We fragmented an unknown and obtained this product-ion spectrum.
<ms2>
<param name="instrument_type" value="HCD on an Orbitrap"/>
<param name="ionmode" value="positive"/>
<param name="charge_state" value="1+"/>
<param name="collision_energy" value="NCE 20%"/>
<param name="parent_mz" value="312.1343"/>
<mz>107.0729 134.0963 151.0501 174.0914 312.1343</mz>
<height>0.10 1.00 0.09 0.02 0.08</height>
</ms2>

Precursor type [M+H]+; M(neutral) = 312.1343 - 1.0073 = 311.1270 Da.
Exam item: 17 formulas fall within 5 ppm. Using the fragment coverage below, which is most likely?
C17H17N3O3 +0.1 ppm, 100%
C12H18ClN7O +2.9 ppm, 92%
C11H18N7O2P +3.4 ppm, 100%
C14H18FN3O4 -3.6 ppm, 100%
Tie-break: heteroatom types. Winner C17H17N3O3 (+0.1 ppm, RDBE 11); runner-up C11H18N7O2P needs more element kinds.
Assign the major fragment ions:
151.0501 C7H7N2O2+, loss of C10H11NO
134.0963 C9H12N+, loss of C8H6N2O3
107.0729 C7H9N+, loss of C10H9N2O3
Annotation: Cc1cccc(NC2CCN(c3cccc([N+](=O)[O-])c3)C2=O)c1, C17H17N3O3
